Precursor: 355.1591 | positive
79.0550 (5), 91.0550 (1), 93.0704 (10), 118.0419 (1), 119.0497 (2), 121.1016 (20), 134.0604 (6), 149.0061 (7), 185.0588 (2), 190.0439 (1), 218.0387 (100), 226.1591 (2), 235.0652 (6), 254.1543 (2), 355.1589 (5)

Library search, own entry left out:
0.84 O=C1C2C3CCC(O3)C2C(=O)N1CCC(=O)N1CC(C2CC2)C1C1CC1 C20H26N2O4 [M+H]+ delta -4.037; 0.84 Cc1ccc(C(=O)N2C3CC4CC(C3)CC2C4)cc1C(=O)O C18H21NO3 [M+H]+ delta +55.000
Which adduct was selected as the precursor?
[M+H]+
Formulas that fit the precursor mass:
C19H22N4OS (+1.1 ppm), C17H29Cl2FO2 (-2.9 ppm), C21H20F2N2O (-7.2 ppm), C19H19FN4O2 (+7.4 ppm); 66 CHNOPSFCl formulas within 10 ppm
Anyone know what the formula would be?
C19H22N4OS
Major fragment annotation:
235.0652 C10H11N4OS+; 218.0387 C10H8N3OS+; 149.0061 C8H5OS+; 134.0604 C8H8NO+; 121.1016 C9H13+; 93.0704 C7H9+; 79.0550 C6H7+
Annotation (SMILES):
O=C(c1ccc(CSc2nnc[nH]2)cc1)N1CC2(CCC2)C1C1CC1
Which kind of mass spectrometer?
Bruker timsTOF Pro 2
Which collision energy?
20 eV
CCS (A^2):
193.6
